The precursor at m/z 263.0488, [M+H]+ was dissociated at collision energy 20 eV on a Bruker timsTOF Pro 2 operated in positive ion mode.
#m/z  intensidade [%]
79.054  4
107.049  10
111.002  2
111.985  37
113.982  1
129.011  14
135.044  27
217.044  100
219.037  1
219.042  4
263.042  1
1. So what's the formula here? C12H10N2O3S
2. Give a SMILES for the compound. O=C(NC(C(=O)O)c1ccccc1)c1cscn1
